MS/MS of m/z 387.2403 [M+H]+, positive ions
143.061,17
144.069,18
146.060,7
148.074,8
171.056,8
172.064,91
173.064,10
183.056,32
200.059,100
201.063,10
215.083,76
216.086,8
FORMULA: C21H30N4O3
FRAGMENTS: 215.083 C12H11N2O2+, 200.059 C11H8N2O2+, 172.064 C10H8N2O+
GROUPS: amide; alcohol; methoxy; tertiary amine; benzene ring; piperazine; pyrazole
SMILES: COc1ccccc1-n1ncc(C(=O)N2CCN(CC(C)(C)O)CC2C)c1C
INSTRUMENT: Bruker timsTOF Pro 2
COLLISION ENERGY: 60 eV
CCS: 202.2
